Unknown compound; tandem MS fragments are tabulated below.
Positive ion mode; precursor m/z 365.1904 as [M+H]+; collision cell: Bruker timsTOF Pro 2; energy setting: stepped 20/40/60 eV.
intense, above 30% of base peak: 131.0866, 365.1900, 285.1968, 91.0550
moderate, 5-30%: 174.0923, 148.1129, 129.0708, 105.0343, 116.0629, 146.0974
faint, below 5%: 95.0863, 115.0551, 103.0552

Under [M+H]+, neutral M equals 365.1904 - 1.0073 = 364.1831 Da.
Of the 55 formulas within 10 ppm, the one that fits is C19H28N2O3S (+2.9 ppm, RDBE 7).
Peak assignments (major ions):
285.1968 C18H25N2O+, loss of CH4O2S
174.0923 C11H12NO+, loss of C8H17NO2S
148.1129 C10H14N+, loss of C9H15NO3S
131.0866 C10H11+, loss of C9H18N2O3S
91.0550 C7H7+, loss of C12H22N2O3S; benzyl/tropylium
Rough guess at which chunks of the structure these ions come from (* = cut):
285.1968 *C1(CNC(=O)N2CCC(c3ccccc3)C2)CCCCC1
174.0923 *C(=O)N1CCC(c2ccccc2)C1
148.1129 *N1CCC(c2ccccc2)C1
131.0866 *CCC(C*)c1ccccc1
Match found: C19H28N2O3S / CS(=O)(=O)C1(CNC(=O)N2CCC(c3ccccc3)C2)CCCCC1
